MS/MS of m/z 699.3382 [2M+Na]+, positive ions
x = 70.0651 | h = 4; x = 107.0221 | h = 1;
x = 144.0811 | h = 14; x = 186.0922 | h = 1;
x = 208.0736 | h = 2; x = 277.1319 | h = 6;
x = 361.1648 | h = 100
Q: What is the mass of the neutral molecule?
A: 338.1743
Q: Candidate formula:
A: C19H22N4O2
Q: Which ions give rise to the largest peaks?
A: 277.1319 C16H18N2NaO+, 144.0811 C10H10N+, 70.0651 C4H8N+
Q: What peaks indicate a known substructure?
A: 70.0651 = pyrrolinium (proline/pyrrolidine immonium)
Q: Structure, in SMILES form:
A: Cc1nc(C2CCCN2C(=O)CCc2c[nH]c3c(C)cccc23)no1
Q: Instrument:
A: Bruker timsTOF Pro 2
Q: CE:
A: 60 eV
Q: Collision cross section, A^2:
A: 251.0
